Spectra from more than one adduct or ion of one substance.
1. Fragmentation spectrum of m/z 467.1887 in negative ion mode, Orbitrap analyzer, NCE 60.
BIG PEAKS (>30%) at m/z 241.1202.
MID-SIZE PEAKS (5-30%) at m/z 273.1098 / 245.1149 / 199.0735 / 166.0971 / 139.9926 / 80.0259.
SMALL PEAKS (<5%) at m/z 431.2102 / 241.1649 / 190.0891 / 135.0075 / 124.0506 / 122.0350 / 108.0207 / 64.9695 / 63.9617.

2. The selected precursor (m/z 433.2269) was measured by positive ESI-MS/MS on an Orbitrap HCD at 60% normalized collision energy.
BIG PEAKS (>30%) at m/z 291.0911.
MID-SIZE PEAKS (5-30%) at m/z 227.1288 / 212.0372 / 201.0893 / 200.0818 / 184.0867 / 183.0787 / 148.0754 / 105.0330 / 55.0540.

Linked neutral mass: 432.2193 from 467.1887 as [M+Cl]-; 432.2196 from 433.2269 as [M+H]+
formula: C22H32N4O3S
smiles: C(C)(C)n1nc(C)cc1NC(=O)c1ccc(S(=O)(=O)N(CC)C2CCCCC2)cc1
